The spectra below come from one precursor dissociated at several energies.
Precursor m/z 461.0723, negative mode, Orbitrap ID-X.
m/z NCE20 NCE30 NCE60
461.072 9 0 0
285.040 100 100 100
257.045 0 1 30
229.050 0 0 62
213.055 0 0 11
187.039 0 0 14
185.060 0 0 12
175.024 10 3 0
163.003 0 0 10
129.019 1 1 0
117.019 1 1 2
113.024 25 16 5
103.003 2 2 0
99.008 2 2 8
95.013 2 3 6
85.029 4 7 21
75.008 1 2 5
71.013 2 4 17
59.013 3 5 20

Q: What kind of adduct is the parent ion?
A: [M-H]-
Q: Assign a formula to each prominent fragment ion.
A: 285.040 C15H9O6-, 257.045 C14H9O5-, 175.024 C6H7O6-, 113.024 C5H5O3-, 85.029 C4H5O2-, 71.013 C3H3O2-, 59.013 C2H3O2-
Q: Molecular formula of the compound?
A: C21H18O12
Q: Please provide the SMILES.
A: O=C(O)C1OC(Oc2c(-c3ccc(O)cc3)oc3cc(O)cc(O)c3c2=O)C(O)C(O)C1O
Q: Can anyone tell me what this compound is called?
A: Kaempferol 3-O-glucuronide
